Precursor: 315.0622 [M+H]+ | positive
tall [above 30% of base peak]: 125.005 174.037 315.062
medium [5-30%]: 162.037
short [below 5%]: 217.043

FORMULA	C16H14N2OS2
FRAGMENTS	174.037 C10H8NS+, 162.037 C9H8NS+, 125.005 C6H5OS+
SMILES	Cc1ccc(C(=O)NCc2cccnc2-c2ccsc2)s1
INSTRUMENT	Orbitrap ID-X
COLLISION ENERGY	30% (normalized)
